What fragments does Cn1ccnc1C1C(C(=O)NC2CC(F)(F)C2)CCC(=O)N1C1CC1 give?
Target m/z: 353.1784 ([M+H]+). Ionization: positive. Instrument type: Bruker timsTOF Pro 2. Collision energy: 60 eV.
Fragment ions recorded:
abundant (above 30% of base peak): [161.071 135.093 133.077 121.077 95.061]
less abundant (5-30%): [163.087 120.069 83.061]
CCS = 182.9
